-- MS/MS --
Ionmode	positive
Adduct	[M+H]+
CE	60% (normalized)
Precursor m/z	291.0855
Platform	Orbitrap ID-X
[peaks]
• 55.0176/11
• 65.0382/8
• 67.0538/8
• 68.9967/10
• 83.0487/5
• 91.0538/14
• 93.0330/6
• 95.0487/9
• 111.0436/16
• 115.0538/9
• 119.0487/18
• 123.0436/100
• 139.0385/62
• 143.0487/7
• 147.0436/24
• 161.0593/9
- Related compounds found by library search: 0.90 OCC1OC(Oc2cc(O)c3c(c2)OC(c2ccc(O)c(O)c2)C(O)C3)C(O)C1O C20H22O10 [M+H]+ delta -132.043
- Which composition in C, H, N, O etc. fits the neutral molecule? C15H14O6
- Functional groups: phenol, alcohol, benzene ring
- Compound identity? (+)-catechin
- Assigned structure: Oc1cc(O)c2c(c1)OC(c1ccc(O)c(O)c1)C(O)C2
- Which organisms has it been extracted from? Camellia sinensis, Vitis vinifera and others
